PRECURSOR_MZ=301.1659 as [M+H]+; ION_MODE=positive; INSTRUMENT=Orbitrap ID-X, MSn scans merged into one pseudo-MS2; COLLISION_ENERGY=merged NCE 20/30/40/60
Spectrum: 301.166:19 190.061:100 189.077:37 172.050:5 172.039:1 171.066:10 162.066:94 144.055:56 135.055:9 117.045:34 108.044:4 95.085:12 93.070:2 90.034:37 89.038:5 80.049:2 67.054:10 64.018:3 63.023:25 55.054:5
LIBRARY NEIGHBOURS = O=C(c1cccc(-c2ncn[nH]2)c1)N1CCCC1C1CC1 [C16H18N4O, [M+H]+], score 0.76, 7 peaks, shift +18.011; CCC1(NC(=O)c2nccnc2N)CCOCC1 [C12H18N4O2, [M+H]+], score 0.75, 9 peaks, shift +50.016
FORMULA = C16H20N4O2
GROUPS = amide; alcohol; pyridine; pyrazole
SMILES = c1(-c2ccc(C(=O)NC3CCC(CO)CC3)nc2)cn[nH]c1
